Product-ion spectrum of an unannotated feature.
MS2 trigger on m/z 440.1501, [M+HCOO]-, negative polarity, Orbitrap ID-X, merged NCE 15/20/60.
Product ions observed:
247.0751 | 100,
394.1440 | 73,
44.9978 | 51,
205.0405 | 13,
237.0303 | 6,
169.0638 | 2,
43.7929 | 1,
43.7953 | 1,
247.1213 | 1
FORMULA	C21H22ClN5O
SMILES	CC(NC(=O)N1CCn2c(Cc3ccccc3Cl)nnc2C1)c1ccccc1
